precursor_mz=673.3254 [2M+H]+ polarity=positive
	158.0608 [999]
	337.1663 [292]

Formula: C19H20N4O2
Precursor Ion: C38H41N8O4+
Fragments: 337.1663 C19H21N4O2+; 158.0608 C10H8NO+
Groups: amide; benzene ring; indole; pyrrolidine
Smiles: Cn1ccc2c(C(=O)N3CCCC3c3noc(C4CC4)n3)cccc21
Instrument: Bruker timsTOF Pro 2
Collision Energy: 40 eV
Ccs: 253.3
